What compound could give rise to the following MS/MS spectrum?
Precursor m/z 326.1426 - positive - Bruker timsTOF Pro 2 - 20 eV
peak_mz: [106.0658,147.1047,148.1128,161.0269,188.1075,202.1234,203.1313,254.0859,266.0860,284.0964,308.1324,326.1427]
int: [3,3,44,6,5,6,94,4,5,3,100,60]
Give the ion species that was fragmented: [M+H]+
Formula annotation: C16H23NO4S
Please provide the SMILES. CC(O)CS(=O)(=O)C(C)C(=O)N1c2ccccc2CCC1C
